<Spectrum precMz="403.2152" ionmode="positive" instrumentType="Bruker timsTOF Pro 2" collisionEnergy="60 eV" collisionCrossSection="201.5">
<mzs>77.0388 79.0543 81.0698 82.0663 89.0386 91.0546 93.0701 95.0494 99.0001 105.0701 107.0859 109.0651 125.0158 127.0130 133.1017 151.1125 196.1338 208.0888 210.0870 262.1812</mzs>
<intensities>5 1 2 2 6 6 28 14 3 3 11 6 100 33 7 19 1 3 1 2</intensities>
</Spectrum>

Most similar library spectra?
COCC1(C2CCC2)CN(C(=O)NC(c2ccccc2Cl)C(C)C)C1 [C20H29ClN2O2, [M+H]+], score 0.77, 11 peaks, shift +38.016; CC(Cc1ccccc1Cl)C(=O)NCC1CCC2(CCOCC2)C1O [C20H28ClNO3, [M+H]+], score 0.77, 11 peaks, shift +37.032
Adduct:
[M+H]+
Possible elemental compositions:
C23H31ClN2O2 (+1.3 ppm), C13H32ClFN8OS (-3.3 ppm), C29H26N2 (-4.2 ppm), C12H31ClN8O5 (-6.6 ppm), C15H32ClFN4O5 (+8.4 ppm); 91 CHNOPSFCl formulas within 10 ppm
State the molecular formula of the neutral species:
C23H31ClN2O2
What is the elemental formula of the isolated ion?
C23H32ClN2O2+
What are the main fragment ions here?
151.1125 C10H15O+; 133.1017 C10H13+; 125.0158 C7H6Cl+; 109.0651 C7H9O+; 107.0859 C8H11+; 95.0494 C6H7O+; 93.0701 C7H9+; 89.0386 C7H5+
What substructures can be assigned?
amide; alcohol; tertiary amine; benzene ring; piperidine; aryl chloride
Give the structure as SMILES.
O=C(NC1CCN(Cc2ccc(Cl)cc2)CC1)C12CC3CC(CC(O)(C3)C1)C2
